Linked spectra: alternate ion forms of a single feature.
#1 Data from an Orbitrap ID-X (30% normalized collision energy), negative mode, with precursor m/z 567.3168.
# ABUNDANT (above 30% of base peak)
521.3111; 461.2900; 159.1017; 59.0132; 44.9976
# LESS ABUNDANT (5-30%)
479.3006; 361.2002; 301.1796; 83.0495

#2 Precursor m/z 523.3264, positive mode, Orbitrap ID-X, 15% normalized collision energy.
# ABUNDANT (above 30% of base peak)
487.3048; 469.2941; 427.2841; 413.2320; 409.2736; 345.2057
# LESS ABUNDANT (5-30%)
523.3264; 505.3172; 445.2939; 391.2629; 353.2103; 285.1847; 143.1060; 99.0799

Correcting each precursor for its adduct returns 522.3186 from 567.3168 as [M+HCOO]-, 522.3191 from 523.3264 as [M+H]+.
FORMULA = C29H46O8
FRAGMENTS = from the [M+H]+ precursor, 487.3048 C29H43O6+, 469.2941 C29H41O5+, 427.2841 C27H39O4+, 413.2320 C25H33O5+, 345.2057 C21H29O4+
CLASS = Lipids and lipid-like molecules / Steroids and steroid derivatives
NAME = 3-O-Acetyl-20-hydroxyecdysone
SMILES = CC(=O)OC1CC2C(=O)C=C3C(CCC4(C)C(C(C)(O)C(O)CCC(C)(C)O)CCC34O)C2(C)CC1O
MAIN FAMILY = Asteraceae
